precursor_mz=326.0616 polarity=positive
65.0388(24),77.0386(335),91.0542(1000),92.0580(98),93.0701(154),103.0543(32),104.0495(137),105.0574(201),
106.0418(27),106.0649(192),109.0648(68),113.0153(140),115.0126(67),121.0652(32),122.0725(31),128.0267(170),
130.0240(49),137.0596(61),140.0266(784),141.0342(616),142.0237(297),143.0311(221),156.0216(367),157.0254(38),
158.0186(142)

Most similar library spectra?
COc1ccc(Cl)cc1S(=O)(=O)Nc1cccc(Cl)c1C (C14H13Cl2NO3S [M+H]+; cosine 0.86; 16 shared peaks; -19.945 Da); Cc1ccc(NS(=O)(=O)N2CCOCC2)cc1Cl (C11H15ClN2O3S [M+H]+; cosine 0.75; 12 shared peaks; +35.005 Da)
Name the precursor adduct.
[M+H]+
Mass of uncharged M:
325.0539
What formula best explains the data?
C15H16ClNO3S
Elucidated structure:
COc1ccc(C)cc1S(=O)(=O)Nc1cccc(Cl)c1C
Which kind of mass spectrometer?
Bruker timsTOF Pro 2
CE:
40 eV
CCS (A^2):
170.6
